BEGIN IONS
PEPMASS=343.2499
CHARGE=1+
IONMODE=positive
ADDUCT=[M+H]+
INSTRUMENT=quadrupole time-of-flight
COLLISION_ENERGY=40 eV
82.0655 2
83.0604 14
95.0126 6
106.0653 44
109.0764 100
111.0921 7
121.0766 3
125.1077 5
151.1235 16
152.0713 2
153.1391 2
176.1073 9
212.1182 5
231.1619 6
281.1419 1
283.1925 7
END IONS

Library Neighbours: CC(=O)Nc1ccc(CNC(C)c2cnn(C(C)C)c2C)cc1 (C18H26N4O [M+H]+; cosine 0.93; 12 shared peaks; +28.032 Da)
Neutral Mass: 342.2420
Formula: C20H30N4O
Precursor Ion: C20H31N4O+
Fragments: 151.1235 C9H15N2+, 109.0764 C6H9N2+, 106.0653 C7H8N+
Smiles: Cc1c(C(C)NCc2ccc(NC(=O)C(C)C)cc2)cnn1C(C)C
